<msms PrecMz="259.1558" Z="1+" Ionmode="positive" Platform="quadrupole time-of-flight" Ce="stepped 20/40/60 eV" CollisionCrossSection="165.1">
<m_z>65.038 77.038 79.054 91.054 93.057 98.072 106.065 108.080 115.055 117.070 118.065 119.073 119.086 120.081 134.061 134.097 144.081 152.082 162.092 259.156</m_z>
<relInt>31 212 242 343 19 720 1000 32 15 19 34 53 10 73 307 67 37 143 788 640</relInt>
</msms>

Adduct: [M+H]+
Formula: C14H18N4O
Smiles: Cc1ccc(NC(=O)CCn2nc(C)nc2C)cc1
